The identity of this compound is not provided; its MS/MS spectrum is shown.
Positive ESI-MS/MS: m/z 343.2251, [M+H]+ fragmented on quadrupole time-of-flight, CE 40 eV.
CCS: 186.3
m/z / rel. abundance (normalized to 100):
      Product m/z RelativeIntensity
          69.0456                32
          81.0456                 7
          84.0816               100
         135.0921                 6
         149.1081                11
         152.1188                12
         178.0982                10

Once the [M+H]+ adduct is accounted for, M = 343.2251 - 1.0073 = 342.2178 Da.
Accurate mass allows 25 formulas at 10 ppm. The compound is C18H26N6O (+3.0 ppm, 9 rings plus double bonds).
The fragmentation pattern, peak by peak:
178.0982 C9H12N3O+, loss of C9H15N3
152.1188 C8H14N3+, loss of C10H13N3O
149.1081 C9H13N2+, loss of C9H14N4O
84.0816 C5H10N+, loss of C13H17N5O; tetrahydropyridinium (piperidine type)
69.0456 C3H5N2+, loss of C15H22N4O
Product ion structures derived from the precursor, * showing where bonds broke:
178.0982 *C(=O)N1CCCCC1c1ncc[nH]1
152.1188 *N1CCCCC1c1ncc[nH]1
149.1081 *Cc1ccn(C2CCCC2)n1
84.0816 *C1CCCCN1*
Record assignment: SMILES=O=C(NCc1ccn(C2CCCC2)n1)N1CCCCC1c1ncc[nH]1; formula=C18H26N6O
